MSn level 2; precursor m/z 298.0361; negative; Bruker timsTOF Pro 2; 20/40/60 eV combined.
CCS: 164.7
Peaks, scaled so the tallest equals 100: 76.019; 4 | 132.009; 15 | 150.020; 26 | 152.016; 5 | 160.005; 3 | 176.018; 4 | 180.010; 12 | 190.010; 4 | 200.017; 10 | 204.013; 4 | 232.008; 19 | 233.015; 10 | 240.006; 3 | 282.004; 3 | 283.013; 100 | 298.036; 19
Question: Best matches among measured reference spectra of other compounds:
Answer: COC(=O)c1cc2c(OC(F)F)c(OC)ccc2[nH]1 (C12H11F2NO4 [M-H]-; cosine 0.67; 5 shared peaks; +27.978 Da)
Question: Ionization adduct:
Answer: [M-H]-
Question: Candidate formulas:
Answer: C15H9NO6 (+1.3 ppm), C13H11F2NO3S (+2.0 ppm), C10H18ClNO3S2 (+5.7 ppm), C13H8F3NO4 (+9.5 ppm); 52 CHNOPSFCl formulas within 10 ppm
Question: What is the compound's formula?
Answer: C13H11F2NO3S
Question: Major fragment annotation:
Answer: 283.013 C12H7F2NO3S-, 233.015 C11H7NO3S-, 232.008 C11H6NO3S-, 204.013 C10H6NO2S-, 200.017 C8H4F2NO3-, 180.010 C8H3FNO3-, 152.016 C7H3FNO2-
Question: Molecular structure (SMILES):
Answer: c1(OC(F)F)cc(NC(=O)c2ccsc2)ccc1OC
Question: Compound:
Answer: N-[3-(difluoromethoxy)-4-methoxyphenyl]thiophene-3-carboxamide
